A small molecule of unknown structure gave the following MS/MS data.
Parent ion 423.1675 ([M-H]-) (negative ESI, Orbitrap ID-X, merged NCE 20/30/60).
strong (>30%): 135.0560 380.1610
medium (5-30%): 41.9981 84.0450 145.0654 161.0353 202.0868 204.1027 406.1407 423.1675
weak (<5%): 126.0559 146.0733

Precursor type [M-H]-; M(neutral) = 423.1675 + 1.0073 = 424.1748 Da.
Searched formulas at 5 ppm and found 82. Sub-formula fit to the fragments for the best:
C13H26FN8O5P 0.0 ppm, 100%
C22H24N4O5 +0.3 ppm, 100%
C12H22F2N10O5 +1.2 ppm, 100%
C15H24N10O3S -1.4 ppm, 100%
C17H25ClN8O3 +2.3 ppm, 100%
Parsimony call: C22H24N4O5 (+0.3 ppm, RDBE 13) beats C12H22F2N10O5, which covers the fragments equally but needs more heteroatom kinds.
Here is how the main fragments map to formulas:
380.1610 C21H22N3O4-, loss of isocyanic acid (CHNO)
161.0353 C8H5N2O2-, loss of C14H18N2O3
135.0560 C7H7N2O-, loss of C15H16N2O4
84.0450 C4H6NO-, loss of C18H17N3O4
41.9981 CNO-, loss of C21H23N3O4; cyanate
Fragment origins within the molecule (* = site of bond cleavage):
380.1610 *NC(=O)c1cccc(NC(=O)C2CCC(=O)N(C)C2c2ccc(OC)cc2)c1
161.0353 *c1cccc(C(=O)NC(N)=O)c1
135.0560 *NC(=O)c1cccc(N*)c1
84.0450 *CCC(=O)N(*)C
This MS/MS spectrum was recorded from COc1ccc(C2C(C(=O)Nc3cccc(C(=O)NC(N)=O)c3)CCC(=O)N2C)cc1, which has the formula C22H24N4O5.
